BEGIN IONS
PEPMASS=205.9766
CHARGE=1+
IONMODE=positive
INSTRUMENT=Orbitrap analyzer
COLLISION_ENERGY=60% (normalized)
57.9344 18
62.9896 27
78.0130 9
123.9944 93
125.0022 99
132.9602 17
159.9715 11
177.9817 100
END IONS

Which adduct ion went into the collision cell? [M+H]+
Assigned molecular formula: C7H5Cl2NO2
Assigned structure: O=C(O)Cc1ncc(Cl)cc1Cl
